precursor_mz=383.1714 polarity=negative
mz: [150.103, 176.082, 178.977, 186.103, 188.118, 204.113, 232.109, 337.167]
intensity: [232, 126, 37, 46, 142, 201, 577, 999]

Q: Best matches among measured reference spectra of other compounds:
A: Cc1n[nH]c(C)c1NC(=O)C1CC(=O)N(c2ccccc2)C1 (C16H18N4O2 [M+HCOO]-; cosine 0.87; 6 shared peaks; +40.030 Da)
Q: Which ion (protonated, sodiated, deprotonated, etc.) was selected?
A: [M+HCOO]-
Q: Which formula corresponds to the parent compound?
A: C19H22N4O2
Q: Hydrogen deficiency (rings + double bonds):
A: 11
Q: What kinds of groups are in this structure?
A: amide; lactam; benzene ring; pyrazole
Q: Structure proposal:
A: O=C(Nc1cc(C2CCCC2)[nH]n1)C1CC(=O)N(c2ccccc2)C1
Q: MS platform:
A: Orbitrap ID-X, MSn scans merged into one pseudo-MS2
Q: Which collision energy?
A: merged NCE 15/20/40/60
